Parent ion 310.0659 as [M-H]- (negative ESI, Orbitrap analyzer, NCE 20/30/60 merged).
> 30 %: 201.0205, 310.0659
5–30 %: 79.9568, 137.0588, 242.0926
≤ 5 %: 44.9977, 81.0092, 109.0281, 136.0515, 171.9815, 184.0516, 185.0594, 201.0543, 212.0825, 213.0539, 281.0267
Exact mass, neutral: 311.0740
Determine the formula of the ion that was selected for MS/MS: C13H13FN3O3S-
What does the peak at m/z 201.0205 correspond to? C6H7N3O3S-
Fragment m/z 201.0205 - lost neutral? C7H6F
Q: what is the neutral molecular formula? C13H14FN3O3S
Any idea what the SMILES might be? CCOc1ncc(NS(=O)(=O)Cc2ccccc2F)cn1
